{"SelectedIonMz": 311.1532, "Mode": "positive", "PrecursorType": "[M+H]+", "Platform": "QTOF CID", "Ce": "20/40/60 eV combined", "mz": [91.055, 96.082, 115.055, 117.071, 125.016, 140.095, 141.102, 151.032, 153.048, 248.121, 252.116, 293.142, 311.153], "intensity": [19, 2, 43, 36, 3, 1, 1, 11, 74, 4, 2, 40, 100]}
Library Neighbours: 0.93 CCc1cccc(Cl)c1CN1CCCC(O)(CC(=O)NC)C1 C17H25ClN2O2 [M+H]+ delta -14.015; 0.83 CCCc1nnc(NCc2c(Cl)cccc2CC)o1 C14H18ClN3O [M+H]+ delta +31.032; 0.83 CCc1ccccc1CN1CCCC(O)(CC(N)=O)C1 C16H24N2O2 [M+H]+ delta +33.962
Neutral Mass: 310.1448
Candidate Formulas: C16H23ClN2O2 (+3.6 ppm), C15H23N2O3P (+4.2 ppm), C8H20FN8O2P (+9.1 ppm); 30 CHNOPSFCl formulas within 10 ppm
Formula: C16H23ClN2O2
Fragments: 293.142 C16H22ClN2O+; 153.048 C9H10Cl+; 115.055 C9H7+
Smiles: CCc1cccc(Cl)c1CN1CCCC(O)(CC(N)=O)C1
Name: 2-{1-[(2-chloro-6-ethylphenyl)methyl]-3-hydroxypiperidin-3-yl}acetamide
